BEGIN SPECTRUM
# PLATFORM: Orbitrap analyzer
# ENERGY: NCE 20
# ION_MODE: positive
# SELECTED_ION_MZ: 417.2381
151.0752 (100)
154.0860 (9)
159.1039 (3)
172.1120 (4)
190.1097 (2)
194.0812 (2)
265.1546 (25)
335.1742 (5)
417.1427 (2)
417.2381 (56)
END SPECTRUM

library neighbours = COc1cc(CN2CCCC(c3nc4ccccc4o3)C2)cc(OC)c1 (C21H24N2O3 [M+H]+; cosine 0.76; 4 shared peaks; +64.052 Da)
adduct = [M+H]+
candidate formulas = C23H32N2O5 (-0.7 ppm), C17H38Cl2N4O3 (-3.1 ppm), C17H37ClN2O7 (+4.6 ppm); 41 CHNOPSFCl formulas within 5 ppm
formula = C23H32N2O5
fragments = 265.1546 C14H21N2O3+, 154.0860 C8H12NO2+, 151.0752 C9H11O2+
smiles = COc1ccc(OC)c(COCC(O)CN2CCN(c3ccccc3OC)CC2)c1
